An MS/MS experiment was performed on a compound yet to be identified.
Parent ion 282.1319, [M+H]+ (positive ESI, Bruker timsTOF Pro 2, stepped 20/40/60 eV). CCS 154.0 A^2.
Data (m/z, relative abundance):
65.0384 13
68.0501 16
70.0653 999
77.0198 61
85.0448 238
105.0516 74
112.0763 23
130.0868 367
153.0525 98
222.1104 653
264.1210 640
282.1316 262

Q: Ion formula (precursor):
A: C12H19F3NO3+
Q: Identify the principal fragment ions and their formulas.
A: 264.1210 C12H17F3NO2+; 222.1104 C10H15F3NO+; 130.0868 C6H12NO2+; 85.0448 C5H6F+; 70.0653 C4H8N+
Q: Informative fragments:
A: 70.0653 = pyrrolinium (proline/pyrrolidine immonium)
Q: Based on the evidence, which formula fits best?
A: C12H18F3NO3
Q: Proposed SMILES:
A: CC(C)(CC(=O)N1CCCC1CC(=O)O)C(F)(F)F
